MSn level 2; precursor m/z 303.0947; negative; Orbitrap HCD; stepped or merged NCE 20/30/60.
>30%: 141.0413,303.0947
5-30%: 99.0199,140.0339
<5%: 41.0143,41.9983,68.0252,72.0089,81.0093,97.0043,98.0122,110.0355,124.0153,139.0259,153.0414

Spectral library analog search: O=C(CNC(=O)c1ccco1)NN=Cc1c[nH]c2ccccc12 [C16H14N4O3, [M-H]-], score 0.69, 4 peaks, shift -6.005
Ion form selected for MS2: [M-H]-
Assigned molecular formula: C10H16N4O7
What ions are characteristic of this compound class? 41.9983 = cyanate
In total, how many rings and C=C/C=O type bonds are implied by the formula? 5
Structure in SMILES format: Nc1nc(=O)c(OC2OC(CO)C(O)C(O)C2O)c(N)[nH]1
What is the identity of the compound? Vicine
